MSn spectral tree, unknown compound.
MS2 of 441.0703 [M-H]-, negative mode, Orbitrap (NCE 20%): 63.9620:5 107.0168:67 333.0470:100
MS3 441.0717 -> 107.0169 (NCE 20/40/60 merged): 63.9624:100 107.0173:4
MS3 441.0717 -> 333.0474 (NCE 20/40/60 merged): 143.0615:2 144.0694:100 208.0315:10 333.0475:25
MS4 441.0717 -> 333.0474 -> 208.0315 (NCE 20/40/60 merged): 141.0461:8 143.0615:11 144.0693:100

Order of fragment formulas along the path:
C19H22ClN2O4S2- -(C16H15ClN2O2S)-> C3H7O2S-
C19H22ClN2O4S2- -(C3H8O2S)-> C16H14ClN2O2S- -(C7H6Cl)-> C9H8N2O2S-
Q: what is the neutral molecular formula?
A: C19H23ClN2O4S2
Q: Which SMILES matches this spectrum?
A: CCCS(=O)(=O)N1CCCc2cc(NS(=O)(=O)Cc3ccccc3Cl)ccc21
